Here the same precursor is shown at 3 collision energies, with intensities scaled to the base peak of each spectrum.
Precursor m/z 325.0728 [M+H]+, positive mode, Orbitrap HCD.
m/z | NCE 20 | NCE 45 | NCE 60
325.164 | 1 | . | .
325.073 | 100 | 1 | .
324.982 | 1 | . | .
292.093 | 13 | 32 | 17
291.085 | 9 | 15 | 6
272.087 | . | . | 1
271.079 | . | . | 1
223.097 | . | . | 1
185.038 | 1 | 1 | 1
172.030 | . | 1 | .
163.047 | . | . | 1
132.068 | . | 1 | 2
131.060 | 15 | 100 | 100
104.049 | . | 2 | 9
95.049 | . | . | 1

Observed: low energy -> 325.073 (C14H12F3N4S+) base peak; high energy -> 131.060 (C8H7N2+) base peak.
1. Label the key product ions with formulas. 131.060 C8H7N2+
2. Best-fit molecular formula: C14H11F3N4S
3. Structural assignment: Cc1cc(C(F)(F)F)nc(SCc2nc3ccccc3[nH]2)n1
